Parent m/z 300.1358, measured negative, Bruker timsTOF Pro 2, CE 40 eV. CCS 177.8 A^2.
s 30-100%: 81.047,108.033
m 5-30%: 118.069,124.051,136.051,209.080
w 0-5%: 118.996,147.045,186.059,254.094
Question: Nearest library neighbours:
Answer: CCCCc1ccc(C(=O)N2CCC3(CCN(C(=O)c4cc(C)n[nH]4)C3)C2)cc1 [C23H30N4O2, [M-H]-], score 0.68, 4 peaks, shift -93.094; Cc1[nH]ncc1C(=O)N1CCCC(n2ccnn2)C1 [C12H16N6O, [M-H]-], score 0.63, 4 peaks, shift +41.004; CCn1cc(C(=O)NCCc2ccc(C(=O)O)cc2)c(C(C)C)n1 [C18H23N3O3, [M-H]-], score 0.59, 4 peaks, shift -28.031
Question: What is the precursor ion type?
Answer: [M-H]-
Question: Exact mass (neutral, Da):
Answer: 301.1426
Question: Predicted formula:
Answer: C16H19N3O3
Question: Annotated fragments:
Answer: 186.059 C11H8NO2-, 118.069 C8H8N-, 81.047 C4H5N2-
Question: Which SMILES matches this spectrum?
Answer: CCOC(=O)C(Cc1ccccc1)NC(=O)c1cn[nH]c1C
